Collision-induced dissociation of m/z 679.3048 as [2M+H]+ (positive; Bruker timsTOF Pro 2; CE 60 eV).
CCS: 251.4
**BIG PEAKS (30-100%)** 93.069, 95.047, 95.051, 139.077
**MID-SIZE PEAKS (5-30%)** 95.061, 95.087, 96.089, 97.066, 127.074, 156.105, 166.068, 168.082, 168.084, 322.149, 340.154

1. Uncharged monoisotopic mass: 339.1482
2. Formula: C17H22FNO5
3. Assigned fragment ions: 168.082 C9H11FNO+, 127.074 C7H11O2+, 97.066 C6H9O+, 95.087 C7H11+, 95.047 C6H7O+, 93.069 C7H9+
4. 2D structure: COc1ccc(CC(=O)NCC(C(=O)O)C2CCOCC2)cc1F
